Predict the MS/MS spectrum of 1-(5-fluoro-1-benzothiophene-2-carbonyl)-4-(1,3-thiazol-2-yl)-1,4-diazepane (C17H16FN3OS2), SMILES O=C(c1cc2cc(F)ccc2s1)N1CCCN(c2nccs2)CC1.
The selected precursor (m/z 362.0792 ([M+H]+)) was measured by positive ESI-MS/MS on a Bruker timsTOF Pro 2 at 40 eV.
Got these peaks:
151.0020	54
178.9967	999
Ion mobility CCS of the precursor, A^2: 177.4
